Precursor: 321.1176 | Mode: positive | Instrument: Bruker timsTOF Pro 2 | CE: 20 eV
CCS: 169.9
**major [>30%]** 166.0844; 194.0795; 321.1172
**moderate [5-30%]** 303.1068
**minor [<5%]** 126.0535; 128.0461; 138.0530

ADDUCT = [M+H]+
NEUTRAL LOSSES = H2O (water) to 303.1068
FORMULA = C12H15F3N4O3
SMILES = OC(=O)c1cc(NC(=O)C2CCCN(CC(F)(F)F)C2)n[nH]1
